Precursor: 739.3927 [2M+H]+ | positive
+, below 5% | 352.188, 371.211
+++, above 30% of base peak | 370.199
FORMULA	C18H23N7O2
PRECURSOR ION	C36H47N14O4+
FRAGMENTS	370.199 C18H24N7O2+
SMILES	Cc1nc2nc(N)nn2c(C)c1CC(=O)N1CCN(Cc2ccco2)CC1
INSTRUMENT	Bruker timsTOF Pro 2
COLLISION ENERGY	stepped 20/40/60 eV
CCS	294.1
